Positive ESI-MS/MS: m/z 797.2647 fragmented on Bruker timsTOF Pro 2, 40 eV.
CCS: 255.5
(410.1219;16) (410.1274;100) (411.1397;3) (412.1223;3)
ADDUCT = [2M+Na]+
FORMULA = C18H21N5O3S
SMILES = Cc1cc(N2CCCC(NS(=O)(=O)Cc3cccc(C#N)c3)C2=O)n(C)n1
